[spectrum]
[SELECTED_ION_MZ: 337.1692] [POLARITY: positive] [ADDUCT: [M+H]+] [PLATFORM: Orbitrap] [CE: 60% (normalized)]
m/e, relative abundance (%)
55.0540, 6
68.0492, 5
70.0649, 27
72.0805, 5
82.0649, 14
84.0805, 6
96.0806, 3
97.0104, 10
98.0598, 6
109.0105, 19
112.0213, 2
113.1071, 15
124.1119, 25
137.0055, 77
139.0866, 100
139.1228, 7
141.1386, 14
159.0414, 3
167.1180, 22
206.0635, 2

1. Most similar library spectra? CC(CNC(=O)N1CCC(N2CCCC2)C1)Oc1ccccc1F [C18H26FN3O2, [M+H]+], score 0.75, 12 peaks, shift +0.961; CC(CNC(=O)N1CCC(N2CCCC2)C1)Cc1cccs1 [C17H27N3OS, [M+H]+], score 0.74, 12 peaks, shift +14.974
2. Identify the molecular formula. C16H24N4O2S
3. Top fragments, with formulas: 167.1180 C9H15N2O+, 139.0866 C7H11N2O+, 137.0055 C7H5OS+, 124.1119 C8H14N+, 70.0649 C4H8N+
4. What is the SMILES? NC(=O)NC(CC(=O)N1CCC(N2CCCC2)C1)c1cccs1
